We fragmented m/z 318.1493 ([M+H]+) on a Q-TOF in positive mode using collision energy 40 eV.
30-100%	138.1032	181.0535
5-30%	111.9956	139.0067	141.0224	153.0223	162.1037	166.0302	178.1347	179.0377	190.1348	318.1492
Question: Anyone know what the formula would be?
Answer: C16H20ClN5
Question: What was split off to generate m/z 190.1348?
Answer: C5H5ClN2
Question: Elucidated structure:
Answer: CCc1cc(NC2CCN(c3ncccc3Cl)C2)nc(C)n1
